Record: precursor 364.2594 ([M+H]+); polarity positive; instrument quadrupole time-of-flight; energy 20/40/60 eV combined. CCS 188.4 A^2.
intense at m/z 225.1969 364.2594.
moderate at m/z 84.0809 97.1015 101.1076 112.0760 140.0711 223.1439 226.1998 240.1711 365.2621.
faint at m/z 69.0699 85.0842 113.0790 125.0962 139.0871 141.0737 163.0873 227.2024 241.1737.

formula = C20H33N3O3
smiles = CC1CN(C(=O)C2CCNC(=O)CC2)CC1NC(=O)CC1CCCCC1
